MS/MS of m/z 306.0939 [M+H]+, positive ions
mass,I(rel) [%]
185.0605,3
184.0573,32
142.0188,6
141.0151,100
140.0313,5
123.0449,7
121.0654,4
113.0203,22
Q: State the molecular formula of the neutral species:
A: C16H13F2NO3
Q: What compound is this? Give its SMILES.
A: O=C(c1cc(F)cc(F)c1)N1CCOc2cc(O)ccc2C1
Q: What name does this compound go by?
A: 4-(3,5-difluorobenzoyl)-2,3,4,5-tetrahydro-1,4-benzoxazepin-8-ol
Q: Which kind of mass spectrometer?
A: Bruker timsTOF Pro 2
Q: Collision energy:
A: 40 eV
Q: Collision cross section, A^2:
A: 165.6
